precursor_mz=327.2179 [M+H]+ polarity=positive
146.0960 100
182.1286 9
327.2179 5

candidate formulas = C19H26N4O (-0.1 ppm), C9H24F2N10O (+1.1 ppm), C19H34S2 (+1.3 ppm), C12H23FN10 (+4.6 ppm); 11 CHNOPSFCl formulas within 5 ppm
formula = C19H26N4O
smiles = OC1CC(Cn2ccnc2)CC1NCc1cccc2c1NCCC2
instrument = Orbitrap ID-X
collision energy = NCE 15%
